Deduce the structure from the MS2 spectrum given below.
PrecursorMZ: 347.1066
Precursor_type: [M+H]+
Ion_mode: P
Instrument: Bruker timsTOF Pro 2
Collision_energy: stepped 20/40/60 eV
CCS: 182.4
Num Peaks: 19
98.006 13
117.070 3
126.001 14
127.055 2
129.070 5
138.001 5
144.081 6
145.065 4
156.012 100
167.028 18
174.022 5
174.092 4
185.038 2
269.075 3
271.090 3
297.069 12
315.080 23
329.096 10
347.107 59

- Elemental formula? C17H18N2O4S
- What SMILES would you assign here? COCc1nc(C(=O)N2CC(C(=O)O)C(c3ccccc3)C2)cs1
